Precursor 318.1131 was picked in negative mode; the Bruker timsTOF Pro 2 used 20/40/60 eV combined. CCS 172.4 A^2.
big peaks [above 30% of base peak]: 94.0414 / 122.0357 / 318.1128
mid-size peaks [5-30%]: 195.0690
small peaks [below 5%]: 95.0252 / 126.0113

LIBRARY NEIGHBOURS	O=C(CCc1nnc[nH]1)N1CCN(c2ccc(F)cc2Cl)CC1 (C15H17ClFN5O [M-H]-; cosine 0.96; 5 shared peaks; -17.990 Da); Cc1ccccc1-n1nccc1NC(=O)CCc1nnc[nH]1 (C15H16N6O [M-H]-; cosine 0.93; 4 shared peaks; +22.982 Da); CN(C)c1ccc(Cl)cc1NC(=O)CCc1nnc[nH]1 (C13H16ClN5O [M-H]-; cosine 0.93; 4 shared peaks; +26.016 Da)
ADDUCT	[M-H]-
CANDIDATE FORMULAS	C15H18ClN5O (+1.2 ppm), C11H19FN5O3P (-1.8 ppm), C10H24ClFN3O3P (-7.5 ppm); 51 CHNOPSFCl formulas within 10 ppm
FORMULA	C15H18ClN5O
FRAGMENTS	195.0690 C10H12ClN2-, 122.0357 C5H4N3O-, 94.0414 C4H4N3-
SMILES	O=C(CCc1nnc[nH]1)N1CCN(c2ccccc2Cl)CC1
